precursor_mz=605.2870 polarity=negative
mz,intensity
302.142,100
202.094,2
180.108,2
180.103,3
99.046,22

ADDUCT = [2M-H]-
FORMULA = C14H22FNO5
FRAGMENTS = 180.103 C10H14NO2-; 99.046 C5H7O2-
SMILES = C1CCN(C(=O)OCCCF)CC1(O)C1(C(=O)O)CCC1
INSTRUMENT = Bruker timsTOF Pro 2
COLLISION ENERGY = 40 eV
CCS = 234.8
